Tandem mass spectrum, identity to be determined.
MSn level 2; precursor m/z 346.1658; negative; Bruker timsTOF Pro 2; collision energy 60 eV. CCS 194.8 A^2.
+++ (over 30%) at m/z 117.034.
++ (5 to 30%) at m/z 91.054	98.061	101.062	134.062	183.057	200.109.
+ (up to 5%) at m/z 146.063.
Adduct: [M-H]-
Formula: C19H25NO5
Smiles: O=C(O)c1cccc(CC(=O)N2CCC(OCC3CCCO3)CC2)c1
